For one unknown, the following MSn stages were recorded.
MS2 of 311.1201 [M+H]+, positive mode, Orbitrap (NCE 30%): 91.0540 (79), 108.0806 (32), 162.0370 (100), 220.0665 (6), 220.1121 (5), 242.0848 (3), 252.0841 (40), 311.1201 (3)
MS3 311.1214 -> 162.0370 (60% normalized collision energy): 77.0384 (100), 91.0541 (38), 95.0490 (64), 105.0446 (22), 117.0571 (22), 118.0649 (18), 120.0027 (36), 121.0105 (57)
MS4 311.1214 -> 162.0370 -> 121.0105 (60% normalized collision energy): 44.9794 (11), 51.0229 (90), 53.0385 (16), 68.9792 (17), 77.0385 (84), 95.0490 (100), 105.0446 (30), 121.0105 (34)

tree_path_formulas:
C18H19N2OS+ -(C9H11NO)-> C9H8NS+ -(C2H3N)-> C7H5S+
Formula: C18H18N2OS
Smiles: c1ccc2c(SCC(=O)NCc3ccccc3)cn(C)c2c1
